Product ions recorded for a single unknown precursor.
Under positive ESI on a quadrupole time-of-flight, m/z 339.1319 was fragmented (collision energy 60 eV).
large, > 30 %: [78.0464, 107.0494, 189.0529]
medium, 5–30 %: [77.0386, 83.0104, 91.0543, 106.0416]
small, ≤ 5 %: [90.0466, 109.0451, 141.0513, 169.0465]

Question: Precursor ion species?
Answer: [M+H]+
Question: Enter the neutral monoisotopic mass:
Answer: 338.1242
Question: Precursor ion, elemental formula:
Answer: C17H18F3N2O2+
Question: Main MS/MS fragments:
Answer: 189.0529 C9H8F3O+; 107.0494 C7H7O+; 106.0416 C7H6O+; 78.0464 C6H6+; 77.0386 C6H5+
Question: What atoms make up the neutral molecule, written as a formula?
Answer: C17H17F3N2O2
Question: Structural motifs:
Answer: amide, secondary amine, benzene ring, trifluoromethyl
Question: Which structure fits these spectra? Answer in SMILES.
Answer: FC(F)(F)COc1ccc(CNC(C(N)=O)c2ccccc2)cc1
